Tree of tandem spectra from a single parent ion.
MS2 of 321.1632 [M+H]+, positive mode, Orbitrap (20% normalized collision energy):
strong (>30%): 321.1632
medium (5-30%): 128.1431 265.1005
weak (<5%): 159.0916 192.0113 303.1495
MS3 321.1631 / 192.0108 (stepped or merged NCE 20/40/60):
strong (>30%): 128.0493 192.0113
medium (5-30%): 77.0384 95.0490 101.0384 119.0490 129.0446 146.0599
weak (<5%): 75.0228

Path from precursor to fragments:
C17H25N2O2S+, minus C8H19N gives C9H6NO2S+
Question: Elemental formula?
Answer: C17H24N2O2S
Question: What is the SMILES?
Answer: CCCCN(CCCC)S(=O)(=O)c1cccc2cccnc12
Question: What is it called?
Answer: N,N-dibutyl-8-quinolinesulfonamide
